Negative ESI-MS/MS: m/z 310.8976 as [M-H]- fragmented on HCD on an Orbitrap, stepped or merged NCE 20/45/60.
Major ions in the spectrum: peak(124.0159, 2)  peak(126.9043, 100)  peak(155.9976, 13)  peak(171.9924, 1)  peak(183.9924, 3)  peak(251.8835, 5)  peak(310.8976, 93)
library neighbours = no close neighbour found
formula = C8H6ClIO3
groups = ester, phenol, methoxy, benzene ring, aryl chloride
smiles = COC(=O)c1cc(Cl)c(O)c(I)c1
